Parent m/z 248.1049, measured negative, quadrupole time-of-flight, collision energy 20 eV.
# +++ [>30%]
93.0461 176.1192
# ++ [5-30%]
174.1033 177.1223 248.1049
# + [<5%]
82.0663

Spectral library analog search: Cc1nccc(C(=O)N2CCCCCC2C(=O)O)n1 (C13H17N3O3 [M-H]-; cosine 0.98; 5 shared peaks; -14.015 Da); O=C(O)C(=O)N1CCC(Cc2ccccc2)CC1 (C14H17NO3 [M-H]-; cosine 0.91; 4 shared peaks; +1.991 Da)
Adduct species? [M-H]-
What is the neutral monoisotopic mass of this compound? 249.1113
Q: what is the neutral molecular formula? C12H15N3O3
Please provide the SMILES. Cc1nccc(C(=O)N2CCCCC2C(=O)O)n1
